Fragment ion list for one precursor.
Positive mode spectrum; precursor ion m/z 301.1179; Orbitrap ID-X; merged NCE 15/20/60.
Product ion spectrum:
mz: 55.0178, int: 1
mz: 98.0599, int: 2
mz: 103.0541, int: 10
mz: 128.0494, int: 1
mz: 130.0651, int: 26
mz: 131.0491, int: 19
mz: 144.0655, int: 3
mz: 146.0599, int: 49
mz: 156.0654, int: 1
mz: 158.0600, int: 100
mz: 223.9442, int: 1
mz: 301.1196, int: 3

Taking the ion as [M+H]+, the neutral mass is 301.1179 - 1.0073 = 300.1106 Da.
20 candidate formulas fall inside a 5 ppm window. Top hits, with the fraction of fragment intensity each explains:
C16H16N2O4 -1.3 ppm, 99%
C10H17N6O3P +2.2 ppm, 99%
C9H13FN8O3 +3.9 ppm, 99%
Candidate C16H16N2O4 preferred (-1.3 ppm, RDBE 10); candidates such as C10H17N6O3P achieve the same coverage only with more heteroatom kinds.
Working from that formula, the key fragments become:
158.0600 C10H8NO+, loss of C6H9NO3
146.0599 C9H8NO+, loss of C7H9NO3
130.0651 C9H8N+, loss of C7H9NO4
Spectrum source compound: O=C(O)C1CCC1C(=O)NCc1c[nH]c(=O)c2ccccc12, C16H16N2O4.
